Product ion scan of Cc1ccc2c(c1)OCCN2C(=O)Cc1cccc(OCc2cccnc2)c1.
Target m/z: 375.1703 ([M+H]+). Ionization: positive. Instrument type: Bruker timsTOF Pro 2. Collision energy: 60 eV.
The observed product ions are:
LARGE (above 30% of base peak)	92.050 [C6H6N+] 93.058 [C6H7N+]
MEDIUM (5-30%)	134.060 [C8H8NO+] 149.084 [C9H11NO+] 150.091 [C9H12NO+] 154.066 [C11H8N+] 155.073 [C11H9N+] 168.081 [C12H10N+] 170.096 [C12H12N+] 181.089 [C13H11N+] 196.076 [C13H10NO+] 197.084 [C13H11NO+]
CCS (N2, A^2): 180.5
